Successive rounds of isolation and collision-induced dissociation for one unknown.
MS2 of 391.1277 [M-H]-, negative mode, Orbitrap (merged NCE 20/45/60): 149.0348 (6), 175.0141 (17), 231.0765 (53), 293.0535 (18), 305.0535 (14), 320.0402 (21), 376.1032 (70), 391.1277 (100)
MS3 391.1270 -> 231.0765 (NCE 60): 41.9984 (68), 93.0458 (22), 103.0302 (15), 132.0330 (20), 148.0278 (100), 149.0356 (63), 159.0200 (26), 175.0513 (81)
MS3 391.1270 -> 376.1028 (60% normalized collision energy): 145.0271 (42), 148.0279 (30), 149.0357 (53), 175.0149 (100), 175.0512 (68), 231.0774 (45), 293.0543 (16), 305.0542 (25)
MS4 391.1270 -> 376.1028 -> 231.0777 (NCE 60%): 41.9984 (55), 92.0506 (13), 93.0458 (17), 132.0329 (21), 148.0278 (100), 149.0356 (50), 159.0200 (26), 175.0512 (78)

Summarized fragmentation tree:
C20H18F3N2O3- -(C8H7F3)-> C12H11N2O3-
C20H18F3N2O3- -(CH3)-> C19H15F3N2O3- -(C7H4F3)-> C12H11N2O3-
Q: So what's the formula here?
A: C20H19F3N2O3
Q: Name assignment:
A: N-[4-methoxy-3-(2-oxopiperidin-1-yl)phenyl]-3-(trifluoromethyl)benzamide
Q: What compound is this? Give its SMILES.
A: COc1ccc(NC(=O)c2cccc(C(F)(F)F)c2)cc1N1CCCCC1=O
